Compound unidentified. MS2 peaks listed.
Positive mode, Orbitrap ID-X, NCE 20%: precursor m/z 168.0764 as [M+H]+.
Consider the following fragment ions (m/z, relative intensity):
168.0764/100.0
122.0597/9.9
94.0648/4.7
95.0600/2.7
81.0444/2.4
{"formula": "C7H9N3O2", "smiles": "CN(C)c1ccc(C(=O)O)nn1", "name": "6-(dimethylamino)pyridazine-3-carboxylic acid"}
